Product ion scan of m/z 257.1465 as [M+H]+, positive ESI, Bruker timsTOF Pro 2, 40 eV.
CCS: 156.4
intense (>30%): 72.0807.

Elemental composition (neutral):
C13H18F2N2O
Exercise: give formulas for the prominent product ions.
72.0807 C4H10N+
Annotated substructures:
amide, tertiary amine, benzene ring, aryl fluoride
Common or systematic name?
N-[2-(2,6-difluorophenyl)ethyl]-2-[ethyl(methyl)amino]acetamide
Structure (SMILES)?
c1ccc(F)c(CCNC(=O)CN(C)CC)c1F
